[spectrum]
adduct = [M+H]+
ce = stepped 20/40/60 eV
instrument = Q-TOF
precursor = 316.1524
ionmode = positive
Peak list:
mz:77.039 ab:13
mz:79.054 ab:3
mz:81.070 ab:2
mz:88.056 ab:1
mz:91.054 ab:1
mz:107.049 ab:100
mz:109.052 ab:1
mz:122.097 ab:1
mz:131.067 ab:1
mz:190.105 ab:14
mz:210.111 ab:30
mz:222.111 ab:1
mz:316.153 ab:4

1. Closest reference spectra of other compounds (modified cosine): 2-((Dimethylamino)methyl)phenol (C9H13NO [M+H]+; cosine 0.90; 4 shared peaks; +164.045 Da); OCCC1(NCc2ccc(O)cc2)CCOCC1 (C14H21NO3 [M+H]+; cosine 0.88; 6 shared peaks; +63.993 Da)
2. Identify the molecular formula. C16H20F3NO2
3. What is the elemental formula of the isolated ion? C16H21F3NO2+
4. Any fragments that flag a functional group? 107.049 = hydroxybenzyl; 77.039 = phenyl
5. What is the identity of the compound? N-[(4-hydroxyphenyl)methyl]-N-methyl-2-(trifluoromethyl)cyclohexane-1-carboxamide
6. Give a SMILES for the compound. CN(Cc1ccc(O)cc1)C(=O)C1CCCCC1C(F)(F)F
